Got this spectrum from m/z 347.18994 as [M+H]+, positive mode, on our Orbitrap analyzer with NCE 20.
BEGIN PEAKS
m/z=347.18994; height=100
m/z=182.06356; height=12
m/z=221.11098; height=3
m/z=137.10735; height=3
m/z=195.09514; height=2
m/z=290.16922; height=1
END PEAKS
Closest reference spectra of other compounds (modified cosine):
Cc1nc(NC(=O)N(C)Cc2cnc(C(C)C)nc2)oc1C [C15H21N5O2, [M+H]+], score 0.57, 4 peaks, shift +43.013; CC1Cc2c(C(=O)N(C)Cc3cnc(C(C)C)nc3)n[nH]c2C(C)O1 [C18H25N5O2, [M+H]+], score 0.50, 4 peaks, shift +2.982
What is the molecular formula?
C18H26N4OS
Fragment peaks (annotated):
182.06356 C9H12NOS+
Notes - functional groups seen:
amide; thiazole; pyrimidine
Please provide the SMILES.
Cc1nc(C(C)(C)C)sc1C(=O)N(C)Cc1cnc(C(C)C)nc1
